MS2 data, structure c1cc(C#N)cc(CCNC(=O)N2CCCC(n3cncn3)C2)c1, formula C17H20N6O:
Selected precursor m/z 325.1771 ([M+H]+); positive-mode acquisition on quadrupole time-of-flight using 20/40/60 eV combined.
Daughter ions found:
strong (>30%): 256.1447 [C15H18N3O+] 84.0813 [C5H10N+] 325.1777 [C17H21N6O+]
medium (5-30%): 179.0931 [C8H11N4O+]
weak (<5%): 110.0603 [C6H8NO+]
CCS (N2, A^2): 171.2
